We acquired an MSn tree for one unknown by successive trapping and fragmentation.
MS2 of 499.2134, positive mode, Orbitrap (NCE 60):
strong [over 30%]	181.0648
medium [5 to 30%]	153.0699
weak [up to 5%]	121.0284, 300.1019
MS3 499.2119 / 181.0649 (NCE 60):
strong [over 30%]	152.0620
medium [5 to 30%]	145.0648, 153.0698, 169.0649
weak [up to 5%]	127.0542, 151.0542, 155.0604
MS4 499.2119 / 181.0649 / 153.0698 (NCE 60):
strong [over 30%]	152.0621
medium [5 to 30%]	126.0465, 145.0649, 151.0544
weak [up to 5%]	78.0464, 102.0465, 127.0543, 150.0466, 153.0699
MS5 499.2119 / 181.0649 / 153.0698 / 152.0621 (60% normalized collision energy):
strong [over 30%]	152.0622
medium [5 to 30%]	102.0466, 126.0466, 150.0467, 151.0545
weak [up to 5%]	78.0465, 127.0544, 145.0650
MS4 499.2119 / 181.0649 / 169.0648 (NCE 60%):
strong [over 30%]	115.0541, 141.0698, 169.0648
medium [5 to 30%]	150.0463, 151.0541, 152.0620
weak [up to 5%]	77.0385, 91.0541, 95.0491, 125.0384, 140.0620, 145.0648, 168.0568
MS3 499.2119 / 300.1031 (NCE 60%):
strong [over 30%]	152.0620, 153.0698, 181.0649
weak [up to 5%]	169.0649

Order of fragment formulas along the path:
C32H27N4O2+, minus C19H18N4O gives C13H9O+, minus CO gives C12H9+, minus H gives C12H8+
C32H27N4O2+, minus C19H18N4O gives C13H9O+, minus C gives C12H9O+
C32H27N4O2+, minus C12H13N3 gives C20H14NO2+
Adduct: [M+H]+
Formula: C32H26N4O2
Smiles: Cc1nc2c([nH]1)CCN(C(=O)c1ccc(NC(=O)c3ccccc3-c3ccccc3)cc1)c1ccccc1-2
Name: Conivaptan
